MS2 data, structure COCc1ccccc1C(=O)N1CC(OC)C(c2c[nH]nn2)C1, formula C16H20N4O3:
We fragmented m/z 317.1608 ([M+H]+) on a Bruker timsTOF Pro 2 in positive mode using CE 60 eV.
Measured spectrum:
# abundant, 30-100%
91.0543 [C7H7+]
# less abundant, 5-30%
119.0508 [C8H7O+] 149.0593 [C9H9O2+] 146.0596 [C9H8NO+] 116.0501 [C8H6N+] 130.0662 [C9H8N+] 90.0463 [C7H6+]
# low abundance, 0-5%
92.0479 103.0535 [C8H7+] 118.0379 77.0373 [C6H5+] 65.0401 [C5H5+]
Ion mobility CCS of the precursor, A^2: 170.8
